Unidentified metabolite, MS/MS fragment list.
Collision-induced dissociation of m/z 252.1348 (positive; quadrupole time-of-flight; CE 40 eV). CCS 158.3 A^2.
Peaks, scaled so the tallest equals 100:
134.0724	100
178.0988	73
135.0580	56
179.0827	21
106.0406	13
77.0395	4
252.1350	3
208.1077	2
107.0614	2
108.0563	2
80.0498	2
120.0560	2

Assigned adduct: [M+H]+. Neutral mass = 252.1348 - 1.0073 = 251.1275 Da.
For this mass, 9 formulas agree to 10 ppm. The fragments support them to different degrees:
C12H17N3O3 +2.1 ppm, 100%
C10H22NO4P -4.5 ppm, 54%
C7H18ClN7O +5.5 ppm, 55%
C10H14FN7 -7.8 ppm, 71%
C12H17F4N -8.7 ppm, 27%
m/z 135.0580 cannot arise from C10H14FN7, but from C12H17N3O3 it is readily C7H7N2O+.
Fragment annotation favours C12H17N3O3, with a +2.1 ppm error and RDBE of 6.
Working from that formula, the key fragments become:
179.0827 C9H11N2O2+, loss of C3H7NO
178.0988 C9H12N3O+, loss of C3H6O2
135.0580 C7H7N2O+, loss of C5H11NO2
134.0724 C7H8N3+, loss of C5H10O3
106.0406 C5H4N3+, loss of C7H14O3
Substructure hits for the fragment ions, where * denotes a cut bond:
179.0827 *C(=O)c1n[nH]c2c1CC(C)OC2C
The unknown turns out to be rac-(5R,7S)-5,7-dimethyl-N-(oxetan-3-yl)-1H,4H,5H,7H-pyrano[3,4-c]pyrazole-3-carboxamide; its formula is C12H17N3O3 and its SMILES is CC1Cc2c(C(=O)NC3COC3)n[nH]c2C(C)O1.
